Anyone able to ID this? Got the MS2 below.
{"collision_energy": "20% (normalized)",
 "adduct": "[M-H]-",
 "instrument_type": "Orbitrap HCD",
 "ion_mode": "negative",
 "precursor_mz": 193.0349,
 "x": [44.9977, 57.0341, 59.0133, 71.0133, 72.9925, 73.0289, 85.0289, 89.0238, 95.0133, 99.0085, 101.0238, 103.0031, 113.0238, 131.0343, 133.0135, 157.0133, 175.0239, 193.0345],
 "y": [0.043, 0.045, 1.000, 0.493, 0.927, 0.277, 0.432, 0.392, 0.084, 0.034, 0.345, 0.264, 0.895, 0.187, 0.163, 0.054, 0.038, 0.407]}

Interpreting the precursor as [M-H]- gives M = 193.0349 + 1.0073, i.e. 194.0422 Da.
Of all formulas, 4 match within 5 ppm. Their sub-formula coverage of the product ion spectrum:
C7H9ClF2N2 -0.3 ppm, 0%
C6H10O7 -2.5 ppm, 98%
C5H5F3N4O +3.3 ppm, 3%
C7H11FO3S +4.6 ppm, 88%
Formula C6H10O7 matches the most product ion signal (-2.5 ppm, 2 rings plus double bonds).
Identify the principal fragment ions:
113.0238 C5H5O3-, loss of CH4O4; hexuronic-acid or hexose ring fragment
85.0289 C4H5O2-, loss of C2H4O5
72.9925 C2HO3-, loss of C4H8O4
71.0133 C3H3O2-, loss of C3H6O5
59.0133 C2H3O2-, loss of C4H6O5; acetate or sugar cross-ring ion
Fragments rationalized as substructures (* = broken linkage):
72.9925 *OC(*)C(=O)O
The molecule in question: D-GalA (C6H10O7), SMILES O=C(O)C1OC(O)C(O)C(O)C1O.
NP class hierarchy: Carbohydrates; Saccharides; Monosaccharides
